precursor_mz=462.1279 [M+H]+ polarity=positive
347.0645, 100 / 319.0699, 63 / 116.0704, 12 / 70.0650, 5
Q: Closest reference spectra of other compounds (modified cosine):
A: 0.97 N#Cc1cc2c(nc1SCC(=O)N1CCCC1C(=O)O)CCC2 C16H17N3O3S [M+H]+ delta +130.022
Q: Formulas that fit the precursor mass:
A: C23H22F2NO5P (+0.6 ppm), C25H20FN3O3S (-0.7 ppm), C13H24ClF4N3O8 (+3.9 ppm); 154 CHNOPSFCl formulas within 5 ppm
Q: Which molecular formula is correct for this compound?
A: C25H20FN3O3S
Q: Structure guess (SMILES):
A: N#Cc1c(-c2ccc(F)cc2)cc(-c2ccccc2)nc1SCC(=O)N1CCCC1C(=O)O
Q: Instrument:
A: Orbitrap ID-X
Q: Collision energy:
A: NCE 30%
